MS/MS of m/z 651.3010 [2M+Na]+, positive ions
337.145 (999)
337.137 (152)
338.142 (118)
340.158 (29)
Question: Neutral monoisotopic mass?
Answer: 314.1543
Question: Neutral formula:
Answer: C17H19FN4O
Question: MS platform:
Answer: Bruker timsTOF Pro 2
Question: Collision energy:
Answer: 40 eV
Question: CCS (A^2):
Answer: 249.6
